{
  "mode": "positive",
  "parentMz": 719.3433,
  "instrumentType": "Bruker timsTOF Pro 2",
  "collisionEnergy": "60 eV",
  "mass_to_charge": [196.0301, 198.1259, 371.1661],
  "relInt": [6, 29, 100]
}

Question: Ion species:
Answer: [2M+Na]+
Question: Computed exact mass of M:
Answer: 348.1762
Question: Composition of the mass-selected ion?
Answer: C36H44F4N8NaO2+
Question: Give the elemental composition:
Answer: C18H22F2N4O
Question: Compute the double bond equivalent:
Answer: 9
Question: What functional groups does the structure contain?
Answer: urea; benzene ring; pyrrolidine; pyrazole
Question: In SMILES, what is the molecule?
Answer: Cc1ccccc1CC1CCCN1C(=O)Nc1ccn(CC(F)F)n1
Question: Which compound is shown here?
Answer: N-[1-(2,2-difluoroethyl)-1H-pyrazol-3-yl]-2-[(2-methylphenyl)methyl]pyrrolidine-1-carboxamide
